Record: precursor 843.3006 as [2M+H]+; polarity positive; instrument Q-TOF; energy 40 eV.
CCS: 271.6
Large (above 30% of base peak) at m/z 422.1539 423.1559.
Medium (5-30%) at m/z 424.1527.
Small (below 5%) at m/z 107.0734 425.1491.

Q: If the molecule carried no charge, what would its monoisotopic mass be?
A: 421.1460
Q: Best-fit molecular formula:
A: C23H23N3O3S
Q: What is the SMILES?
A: CN(c1ccccc1)S(=O)(=O)c1ccc(C(=O)NCC2(c3ccncc3)CC2)cc1
